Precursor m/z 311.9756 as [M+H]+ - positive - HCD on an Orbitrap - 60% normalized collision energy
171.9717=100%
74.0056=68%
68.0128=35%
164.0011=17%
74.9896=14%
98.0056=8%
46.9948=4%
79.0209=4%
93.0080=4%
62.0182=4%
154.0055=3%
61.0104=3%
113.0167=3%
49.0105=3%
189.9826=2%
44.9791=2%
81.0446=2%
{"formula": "C12H7Cl2N3OS", "smiles": "CSc1nc(-c2ccc(Cl)cc2Cl)[nH]c(=O)c1C#N", "name": "2-(2,4-dichlorophenyl)-4-hydroxy-6-(methylsulfanyl)-5-pyrimidinecarbonitrile"}
